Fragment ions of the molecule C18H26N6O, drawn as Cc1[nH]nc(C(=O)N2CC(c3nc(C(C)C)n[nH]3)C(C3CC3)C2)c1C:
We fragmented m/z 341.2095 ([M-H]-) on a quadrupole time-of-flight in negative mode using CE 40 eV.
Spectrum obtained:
TALL (> 30 %): 190.135 [C11H16N3-],219.162 [C12H19N4-]
MEDIUM (5–30 %): 174.104 [C10H12N3-],176.119 [C10H14N3-],341.208 [C18H25N6O-]
SHORT (≤ 5 %): 123.081 [C8H11O-],138.067 [C6H8N3O-],150.068 [C7H8N3O-],202.135 [C12H16N3-],217.144 [C12H17N4-]
CCS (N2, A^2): 200.1
